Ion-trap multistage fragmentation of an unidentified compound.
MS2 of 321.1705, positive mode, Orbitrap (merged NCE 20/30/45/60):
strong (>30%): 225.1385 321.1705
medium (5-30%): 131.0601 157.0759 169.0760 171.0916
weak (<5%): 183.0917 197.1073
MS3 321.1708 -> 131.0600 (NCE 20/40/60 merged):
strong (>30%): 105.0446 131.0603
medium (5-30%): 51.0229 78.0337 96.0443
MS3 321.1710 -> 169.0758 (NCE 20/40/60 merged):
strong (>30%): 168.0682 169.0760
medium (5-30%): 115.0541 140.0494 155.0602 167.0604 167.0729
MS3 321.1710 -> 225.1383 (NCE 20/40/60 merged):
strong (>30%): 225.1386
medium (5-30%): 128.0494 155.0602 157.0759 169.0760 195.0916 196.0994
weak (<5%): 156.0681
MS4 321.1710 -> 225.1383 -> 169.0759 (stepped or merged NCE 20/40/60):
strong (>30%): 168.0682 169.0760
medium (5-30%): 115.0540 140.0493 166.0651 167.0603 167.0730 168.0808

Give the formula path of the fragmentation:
C19H21N4O+ -(C11H14N2O)-> C8H7N2+
C19H21N4O+ -(C8H12N2O)-> C11H9N2+
C19H21N4O+ -(C4H4N2O)-> C15H17N2+ -(C4H8)-> C11H9N2+
1. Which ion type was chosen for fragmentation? [M+H]+
2. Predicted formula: C19H20N4O
3. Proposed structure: c1ccc2nccc(N3CCC(COc4cnccn4)CC3)c2c1
4. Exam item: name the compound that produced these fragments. 4-{4-[(pyrazin-2-yloxy)methyl]piperidin-1-yl}quinoline
